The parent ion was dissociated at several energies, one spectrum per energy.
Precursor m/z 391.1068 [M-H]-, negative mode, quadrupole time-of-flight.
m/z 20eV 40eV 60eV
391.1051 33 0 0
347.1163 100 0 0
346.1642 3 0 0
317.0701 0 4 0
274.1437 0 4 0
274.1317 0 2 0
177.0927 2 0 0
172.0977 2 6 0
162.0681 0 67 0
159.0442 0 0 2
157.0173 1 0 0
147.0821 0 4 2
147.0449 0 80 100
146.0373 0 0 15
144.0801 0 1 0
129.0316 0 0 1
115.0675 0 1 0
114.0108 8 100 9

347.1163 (C18H20ClN2O3-) rules the low-energy spectrum, and 147.0449 (C9H7O2-) rules the high-energy one.
Annotate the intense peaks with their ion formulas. 347.1163 C18H20ClN2O3-; 147.0449 C9H7O2-; 114.0108 C5H5ClN-. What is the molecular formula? C19H21ClN2O5. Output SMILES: COc1cc2c(cc1OC)C(CC(=O)O)N(C(=O)c1cc(Cl)cn1C)CC2.
